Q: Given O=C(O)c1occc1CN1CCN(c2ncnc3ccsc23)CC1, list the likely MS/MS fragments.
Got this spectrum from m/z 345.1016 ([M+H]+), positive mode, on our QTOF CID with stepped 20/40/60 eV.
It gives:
big peaks: 345.1023, 178.0435. mid-size peaks: 221.0858, 204.0594, 165.0354, 164.0282, 152.0290, 151.0324, 137.0169, 136.0094, 135.0017, 125.0235.
